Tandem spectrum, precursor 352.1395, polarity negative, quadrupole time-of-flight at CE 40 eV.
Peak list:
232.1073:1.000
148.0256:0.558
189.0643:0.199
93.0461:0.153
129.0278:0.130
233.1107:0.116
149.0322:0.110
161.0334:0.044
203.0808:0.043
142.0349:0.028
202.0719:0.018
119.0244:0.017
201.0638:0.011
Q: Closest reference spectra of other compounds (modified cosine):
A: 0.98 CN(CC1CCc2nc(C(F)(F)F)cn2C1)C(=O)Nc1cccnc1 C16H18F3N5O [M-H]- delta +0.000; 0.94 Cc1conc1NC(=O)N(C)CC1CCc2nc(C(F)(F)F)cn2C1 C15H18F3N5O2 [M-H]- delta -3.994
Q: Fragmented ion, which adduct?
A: [M-H]-
Q: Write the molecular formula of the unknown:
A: C16H18F3N5O
Q: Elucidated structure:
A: CN(CC1CCc2nc(C(F)(F)F)cn2C1)C(=O)Nc1ccncc1
